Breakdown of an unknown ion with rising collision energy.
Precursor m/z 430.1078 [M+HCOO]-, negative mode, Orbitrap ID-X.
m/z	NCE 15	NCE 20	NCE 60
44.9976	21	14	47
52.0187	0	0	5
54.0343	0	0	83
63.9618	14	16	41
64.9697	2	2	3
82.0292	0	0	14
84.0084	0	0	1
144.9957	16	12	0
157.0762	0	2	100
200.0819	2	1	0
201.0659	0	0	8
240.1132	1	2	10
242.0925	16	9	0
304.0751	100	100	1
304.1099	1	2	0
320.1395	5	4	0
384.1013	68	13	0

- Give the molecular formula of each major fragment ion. 384.1013 C19H18N3O4S-; 304.0751 C14H14N3O3S-; 82.0292 C4H4NO-; 63.9618 O2S-; 54.0343 C3H4N-
- What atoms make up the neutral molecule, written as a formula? C19H19N3O4S
- Tentative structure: c1ccccc1-c1cc(C(=O)N2CC(S(=O)(=O)Cc3ccco3)C2)n(C)n1
